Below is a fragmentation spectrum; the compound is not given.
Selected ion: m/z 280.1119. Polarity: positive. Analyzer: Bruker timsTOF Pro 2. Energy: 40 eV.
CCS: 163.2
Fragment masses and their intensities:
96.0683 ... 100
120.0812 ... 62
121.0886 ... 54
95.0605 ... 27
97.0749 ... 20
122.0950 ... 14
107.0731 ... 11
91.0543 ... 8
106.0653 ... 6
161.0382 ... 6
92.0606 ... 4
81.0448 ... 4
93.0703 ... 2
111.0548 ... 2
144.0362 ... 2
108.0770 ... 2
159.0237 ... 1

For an [M+H]+ ion, the uncharged species has mass 280.1119 - 1.0073 = 279.1046 Da.
Mass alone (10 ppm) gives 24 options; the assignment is C13H17N3O2S, error +1.7 ppm, RDBE 7.
Annotated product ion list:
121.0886 C8H11N+, loss of C5H7N2O2S
120.0812 C8H10N+, loss of C5H8N2O2S
107.0731 C7H9N+, loss of C6H9N2O2S
96.0683 C5H8N2+, loss of C8H10NO2S
95.0605 C5H7N2+, loss of C8H11NO2S
Formula C13H17N3O2S - structure Cc1cccc(N(C)S(=O)(=O)c2c(C)n[nH]c2C)c1.
